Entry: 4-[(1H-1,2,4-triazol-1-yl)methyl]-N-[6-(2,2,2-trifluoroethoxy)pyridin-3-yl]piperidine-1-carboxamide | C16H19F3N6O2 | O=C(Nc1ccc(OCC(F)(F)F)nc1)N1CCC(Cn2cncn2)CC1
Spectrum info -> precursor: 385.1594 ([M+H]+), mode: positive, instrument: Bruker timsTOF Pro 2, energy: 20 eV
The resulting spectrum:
193.109 | 100; 385.160 | 15 [C16H20F3N6O2+]; 219.038 | 11 [C8H6F3N2O2+]; 98.097 | 3 [C6H12N+]; 167.130 | 2; 124.076 | 2; 316.128 | 2 [C14H17F3N3O2+]
